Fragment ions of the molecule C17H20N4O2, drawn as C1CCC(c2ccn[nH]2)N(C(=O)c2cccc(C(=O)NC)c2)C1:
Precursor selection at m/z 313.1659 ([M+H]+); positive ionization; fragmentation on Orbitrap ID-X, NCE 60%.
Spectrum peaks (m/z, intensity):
mz 65.038 abund 8 "C5H5+"; mz 75.023 abund 2 "C6H3+"; mz 79.054 abund 3 "C6H7+"; mz 80.049 abund 2 "C5H6N+"; mz 81.044 abund 11 "C4H5N2+"; mz 93.033 abund 2 "C6H5O+"; mz 95.049 abund 2 "C6H7O+"; mz 103.018 abund 8 "C7H3O+";
mz 105.033 abund 6 "C7H5O+"; mz 106.065 abund 100 "C7H8N+"; mz 107.060 abund 5 "C6H7N2+"; mz 111.044 abund 4; mz 121.076 abund 3 "C7H9N2+"; mz 133.028 abund 15 "C8H5O2+"; mz 133.076 abund 4 "C8H9N2+"; mz 134.060 abund 30 "C8H8NO+";
mz 135.092 abund 11 "C8H11N2+"; mz 148.039 abund 4 "C8H6NO2+"; mz 152.071 abund 9; mz 162.055 abund 47 "C9H8NO2+"
